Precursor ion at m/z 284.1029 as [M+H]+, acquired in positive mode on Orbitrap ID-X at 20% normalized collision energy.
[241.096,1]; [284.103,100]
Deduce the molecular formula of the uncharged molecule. C15H13N3O3. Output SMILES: Cc1ccc(-n2c(-c3ccc(O)cc3O)n[nH]c2=O)cc1.
